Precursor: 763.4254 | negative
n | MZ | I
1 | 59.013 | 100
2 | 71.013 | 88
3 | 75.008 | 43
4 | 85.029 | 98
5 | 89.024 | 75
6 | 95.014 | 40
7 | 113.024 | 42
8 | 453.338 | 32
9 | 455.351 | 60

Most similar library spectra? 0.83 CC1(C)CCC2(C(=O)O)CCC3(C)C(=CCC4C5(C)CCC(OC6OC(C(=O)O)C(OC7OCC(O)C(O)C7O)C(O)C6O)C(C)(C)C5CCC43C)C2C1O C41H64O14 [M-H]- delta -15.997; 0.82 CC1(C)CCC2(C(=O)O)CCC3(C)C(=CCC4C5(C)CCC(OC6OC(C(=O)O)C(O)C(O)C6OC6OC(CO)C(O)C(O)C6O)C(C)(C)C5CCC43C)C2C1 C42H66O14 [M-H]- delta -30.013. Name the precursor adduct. [M-H]-. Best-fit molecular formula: C41H64O13. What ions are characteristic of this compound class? 113.024 = hexuronic-acid or hexose ring fragment; 59.013 = acetate or sugar cross-ring ion. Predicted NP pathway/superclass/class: Terpenoids / Triterpenoids / Oleanane triterpenoids. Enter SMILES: CC1(C)CCC2(C(=O)O)CCC3(C)C(=CCC4C5(C)CCC(OC6OC(C(=O)O)C(O)C(OC7OCC(O)C(O)C7O)C6O)C(C)(C)C5CCC43C)C2C1. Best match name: Momordin Ic. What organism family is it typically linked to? Cucurbitaceae. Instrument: Orbitrap ID-X. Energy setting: NCE 60.
